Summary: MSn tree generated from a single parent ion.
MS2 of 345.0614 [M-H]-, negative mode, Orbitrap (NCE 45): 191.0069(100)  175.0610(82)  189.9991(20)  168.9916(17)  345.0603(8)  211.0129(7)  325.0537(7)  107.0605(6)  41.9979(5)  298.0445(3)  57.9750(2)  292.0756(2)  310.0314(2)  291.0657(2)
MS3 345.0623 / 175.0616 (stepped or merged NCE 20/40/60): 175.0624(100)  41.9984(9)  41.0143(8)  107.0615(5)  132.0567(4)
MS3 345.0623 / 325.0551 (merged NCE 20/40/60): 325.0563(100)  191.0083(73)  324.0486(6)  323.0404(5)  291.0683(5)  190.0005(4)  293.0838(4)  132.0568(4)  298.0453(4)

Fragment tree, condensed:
C16H11F2N4OS-, minus FH gives C16H10FN4OS-
formula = C16H12F2N4OS
smiles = Cc1ncnc(C(=O)Nc2nc(-c3ccc(F)cc3F)cs2)c1C
